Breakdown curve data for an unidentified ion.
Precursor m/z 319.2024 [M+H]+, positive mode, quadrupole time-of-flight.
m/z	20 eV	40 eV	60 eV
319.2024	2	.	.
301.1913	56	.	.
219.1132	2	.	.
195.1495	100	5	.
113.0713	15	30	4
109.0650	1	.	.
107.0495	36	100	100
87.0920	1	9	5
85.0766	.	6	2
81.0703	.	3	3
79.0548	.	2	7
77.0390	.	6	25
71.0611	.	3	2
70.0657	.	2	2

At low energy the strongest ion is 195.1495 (C11H19N2O+), but at high energy 107.0495 (C7H7O+) outgrows it.
{"fragments": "301.1913 C18H25N2O2+; 195.1495 C11H19N2O+; 113.0713 C5H9N2O+; 107.0495 C7H7O+; 77.0390 C6H5+", "formula": "C18H26N2O3", "smiles": "CC(O)(CC(=O)N1CCN(Cc2ccc(O)cc2)CC1)C1CC1"}
